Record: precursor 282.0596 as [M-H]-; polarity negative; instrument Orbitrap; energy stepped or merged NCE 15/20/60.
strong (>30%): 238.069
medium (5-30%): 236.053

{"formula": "C16H13NO2S", "smiles": "c1(C)ccc(-c2csc(C(=O)O)c2-n2cccc2)cc1"}
